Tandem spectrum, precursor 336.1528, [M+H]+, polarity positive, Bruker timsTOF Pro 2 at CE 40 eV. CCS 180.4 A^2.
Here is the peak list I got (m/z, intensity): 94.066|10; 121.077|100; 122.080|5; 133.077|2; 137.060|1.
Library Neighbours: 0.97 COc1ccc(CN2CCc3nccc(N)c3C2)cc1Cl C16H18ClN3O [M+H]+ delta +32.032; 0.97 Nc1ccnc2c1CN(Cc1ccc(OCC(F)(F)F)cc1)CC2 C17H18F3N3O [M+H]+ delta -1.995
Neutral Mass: 335.1445
Formula: C17H19F2N3O2
Precursor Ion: C17H20F2N3O2+
Rdbe: 9
Smiles: COc1cc(CN2CCc3nccc(N)c3C2)ccc1OC(F)F
Name: 6-{[4-(difluoromethoxy)-3-methoxyphenyl]methyl}-5,6,7,8-tetrahydro-1,6-naphthyridin-4-amine
